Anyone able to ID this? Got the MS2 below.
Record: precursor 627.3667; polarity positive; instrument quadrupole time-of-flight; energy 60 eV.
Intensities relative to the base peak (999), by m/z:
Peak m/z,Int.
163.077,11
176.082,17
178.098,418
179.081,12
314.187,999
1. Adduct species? [2M+H]+
2. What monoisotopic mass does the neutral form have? 313.1790
3. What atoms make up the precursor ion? C36H47N6O4+
4. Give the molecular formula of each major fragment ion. 314.187 C18H24N3O2+, 178.098 C9H12N3O+
5. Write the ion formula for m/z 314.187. C18H24N3O2+
6. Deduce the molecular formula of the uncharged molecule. C18H23N3O2
7. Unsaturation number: 9
8. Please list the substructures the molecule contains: amide, benzene ring, imidazole
9. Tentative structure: Cn1c(=O)n(C)c2cc(NC(=O)CC3CC4CCC3C4)ccc21
